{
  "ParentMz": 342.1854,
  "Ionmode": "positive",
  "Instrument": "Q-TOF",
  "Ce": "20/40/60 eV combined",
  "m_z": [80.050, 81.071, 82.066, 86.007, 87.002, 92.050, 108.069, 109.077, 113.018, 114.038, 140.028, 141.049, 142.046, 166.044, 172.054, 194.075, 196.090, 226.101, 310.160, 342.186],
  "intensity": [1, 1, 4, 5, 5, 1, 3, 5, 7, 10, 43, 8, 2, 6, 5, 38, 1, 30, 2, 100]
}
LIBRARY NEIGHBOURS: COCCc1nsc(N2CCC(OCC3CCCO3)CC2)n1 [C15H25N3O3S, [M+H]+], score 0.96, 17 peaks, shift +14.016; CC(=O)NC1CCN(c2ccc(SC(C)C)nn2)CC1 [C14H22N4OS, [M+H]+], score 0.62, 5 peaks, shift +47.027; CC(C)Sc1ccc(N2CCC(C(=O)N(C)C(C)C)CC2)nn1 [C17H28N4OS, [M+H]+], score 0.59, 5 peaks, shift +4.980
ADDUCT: [M+H]+
FORMULA: C16H27N3O3S
SMILES: COCCc1nsc(N2CCC(OCC3CCCCO3)CC2)n1
